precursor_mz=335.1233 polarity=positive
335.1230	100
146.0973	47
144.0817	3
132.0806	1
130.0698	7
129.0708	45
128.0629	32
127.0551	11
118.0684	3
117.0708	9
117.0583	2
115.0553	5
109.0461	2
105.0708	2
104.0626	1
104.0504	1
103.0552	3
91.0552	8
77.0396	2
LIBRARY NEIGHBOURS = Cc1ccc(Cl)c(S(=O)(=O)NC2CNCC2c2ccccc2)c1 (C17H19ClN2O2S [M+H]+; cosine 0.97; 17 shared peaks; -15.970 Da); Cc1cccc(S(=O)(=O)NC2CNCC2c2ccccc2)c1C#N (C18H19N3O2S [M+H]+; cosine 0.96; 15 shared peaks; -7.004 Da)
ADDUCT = [M+H]+
NEUTRAL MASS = 334.1151
FORMULA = C17H19FN2O2S
SMILES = Cc1cccc(S(=O)(=O)NC2CNCC2c2ccccc2)c1F
INSTRUMENT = Bruker timsTOF Pro 2
COLLISION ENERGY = stepped 20/40/60 eV
CCS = 175.3
